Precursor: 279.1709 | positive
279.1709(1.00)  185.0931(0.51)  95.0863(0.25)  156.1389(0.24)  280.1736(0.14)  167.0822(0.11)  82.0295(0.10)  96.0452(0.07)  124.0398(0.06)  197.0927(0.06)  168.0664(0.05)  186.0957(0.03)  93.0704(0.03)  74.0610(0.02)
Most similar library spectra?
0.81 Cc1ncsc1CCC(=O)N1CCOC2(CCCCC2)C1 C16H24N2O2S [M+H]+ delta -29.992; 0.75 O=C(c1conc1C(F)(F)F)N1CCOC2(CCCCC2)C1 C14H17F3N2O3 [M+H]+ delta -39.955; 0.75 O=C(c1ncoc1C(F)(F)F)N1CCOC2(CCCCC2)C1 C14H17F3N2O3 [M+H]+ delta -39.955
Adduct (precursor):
[M+H]+
Give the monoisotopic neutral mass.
278.1630
Which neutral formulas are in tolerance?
C12H23FN2O4 (-2.0 ppm), C15H22N2O3 (+2.1 ppm), C13H27O4P (-3.9 ppm), C13H19FN6 (-6.8 ppm), C8H19FN8O2 (+7.6 ppm); 12 CHNOPSFCl formulas within 10 ppm
Assigned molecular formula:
C15H22N2O3
Assign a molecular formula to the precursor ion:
C15H23N2O3+
Fragmentation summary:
185.0931 C8H13N2O3+, 167.0822 C8H11N2O2+, 156.1389 C9H18NO+, 95.0863 C7H11+, 82.0295 C4H4NO+
Any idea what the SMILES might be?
C1CCC2(CC1)CN(C(=O)Cc1cc(C)no1)CCO2
MS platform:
Bruker timsTOF Pro 2
CE:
20/40/60 eV combined
CCS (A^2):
166.9
